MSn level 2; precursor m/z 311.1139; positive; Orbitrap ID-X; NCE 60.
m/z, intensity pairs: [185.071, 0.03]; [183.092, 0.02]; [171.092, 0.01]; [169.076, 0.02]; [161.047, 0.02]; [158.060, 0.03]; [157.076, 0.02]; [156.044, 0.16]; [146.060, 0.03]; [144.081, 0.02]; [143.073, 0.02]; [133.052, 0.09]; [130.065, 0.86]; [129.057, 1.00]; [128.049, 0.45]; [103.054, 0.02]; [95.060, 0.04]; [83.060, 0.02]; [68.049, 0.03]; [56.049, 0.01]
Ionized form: [M+H]+. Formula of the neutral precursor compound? C16H14N4O3. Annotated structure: O=C1NC(=O)N2CCN(C(=O)c3ccnc4ccccc34)CC12.
